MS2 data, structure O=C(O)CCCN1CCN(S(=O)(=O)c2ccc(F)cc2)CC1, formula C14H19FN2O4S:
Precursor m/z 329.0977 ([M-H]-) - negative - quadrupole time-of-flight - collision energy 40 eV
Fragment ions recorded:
174.003	100
158.992	82
243.062	39
95.030	24
143.061	18
110.041	15
269.076	14
285.112	10
119.036	8
243.056	6
269.069	4
